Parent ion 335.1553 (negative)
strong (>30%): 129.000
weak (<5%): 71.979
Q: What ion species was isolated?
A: [M-H]-
Q: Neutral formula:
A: C16H24N4O2S
Q: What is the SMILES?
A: CC(Sc1n[nH]c(=O)n1C)C(=O)NC12CC3CC(CC(C3)C1)C2
Q: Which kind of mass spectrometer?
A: Bruker timsTOF Pro 2
Q: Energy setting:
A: 60 eV
Q: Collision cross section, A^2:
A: 183.8
